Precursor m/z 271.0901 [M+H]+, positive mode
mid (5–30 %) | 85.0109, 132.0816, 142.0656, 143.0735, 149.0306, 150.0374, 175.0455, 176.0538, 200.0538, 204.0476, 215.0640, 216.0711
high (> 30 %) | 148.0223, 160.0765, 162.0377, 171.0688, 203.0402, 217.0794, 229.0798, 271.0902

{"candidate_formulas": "C15H14N2OS (+0.5 ppm), C14H16ClFO2 (+2.0 ppm), C10H14F4N2S (+5.3 ppm); 29 CHNOPSFCl formulas within 10 ppm", "formula": "C15H14N2OS", "fragments": "229.0798 C13H13N2S+, 217.0794 C12H13N2S+, 216.0711 C12H12N2S+, 215.0640 C12H11N2S+, 200.0538 C12H10NS+, 175.0455 C10H9NS+", "smiles": "O=C1CCc2cc(-c3csc(C4CC4)n3)ccc2N1", "instrument": "Bruker timsTOF Pro 2", "collision_energy": "40 eV", "ccs": "167.0"}
